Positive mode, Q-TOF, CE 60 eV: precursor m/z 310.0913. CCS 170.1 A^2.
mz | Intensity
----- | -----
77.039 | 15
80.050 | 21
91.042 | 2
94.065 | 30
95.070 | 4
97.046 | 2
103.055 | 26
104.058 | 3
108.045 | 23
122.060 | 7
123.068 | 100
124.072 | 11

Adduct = [M+H]+
Neutral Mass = 309.0835
Formula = C15H16FNO3S
Diagnostic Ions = 77.039 = phenyl
Smiles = CC(c1ccccc1F)S(=O)(=O)Cc1ccn(C)c(=O)c1
Name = 4-{[1-(2-fluorophenyl)ethanesulfonyl]methyl}-1-methyl-1,2-dihydropyridin-2-one
